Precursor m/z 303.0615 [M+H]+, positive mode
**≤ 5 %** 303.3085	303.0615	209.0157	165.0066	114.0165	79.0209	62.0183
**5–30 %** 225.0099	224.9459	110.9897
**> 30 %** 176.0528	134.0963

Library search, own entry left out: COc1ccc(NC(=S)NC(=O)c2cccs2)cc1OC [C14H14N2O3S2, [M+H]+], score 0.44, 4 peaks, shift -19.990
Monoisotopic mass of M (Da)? 302.0548
Which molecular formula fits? C15H14N2OS2
Annotated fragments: 176.0528 C10H10NS+, 134.0963 C9H12N+, 110.9897 C5H3OS+
How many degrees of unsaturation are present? 10
Present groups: amide, aniline nitrogen, benzene ring, thiophene
Structure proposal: c1cccc2c1N(C(=S)NC(=O)c1cccs1)CCC2
Instrument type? Orbitrap ID-X
Energy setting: NCE 20
